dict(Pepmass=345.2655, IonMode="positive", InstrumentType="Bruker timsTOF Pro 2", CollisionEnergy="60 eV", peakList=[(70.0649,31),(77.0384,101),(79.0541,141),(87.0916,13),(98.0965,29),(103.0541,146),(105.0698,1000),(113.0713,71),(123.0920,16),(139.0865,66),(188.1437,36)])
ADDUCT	[M+H]+
NEUTRAL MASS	344.2576
PRECURSOR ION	C20H33N4O+
FRAGMENTS	105.0698 C8H9+, 103.0541 C8H7+, 79.0541 C6H7+
FORMULA	C20H32N4O
RDBE	7
SMILES	O=C(NC1CCN(CCc2ccccc2)CC1)N1CCC(N(C)C)C1
